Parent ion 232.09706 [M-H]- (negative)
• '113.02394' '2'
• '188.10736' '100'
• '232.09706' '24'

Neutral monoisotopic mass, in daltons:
233.1052
Which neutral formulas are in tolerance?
C8H16ClN5O (0.0 ppm), C7H16N5O2P (+0.8 ppm), C8H15F4NO2 (+1.9 ppm), C6H12FN7O2 (+2.9 ppm), C13H15NO3 (-3.7 ppm); 6 CHNOPSFCl formulas within 5 ppm
MolecularFormula:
C13H15NO3
Precursor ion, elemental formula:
C13H14NO3-
Product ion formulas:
188.10736 C12H14NO-
Which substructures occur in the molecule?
carboxylic acid; lactam; benzene ring
Propose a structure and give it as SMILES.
O=C(O)C1CCC(=O)N(c2ccccc2C)C1
Which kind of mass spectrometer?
Orbitrap ID-X
Collision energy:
NCE 20
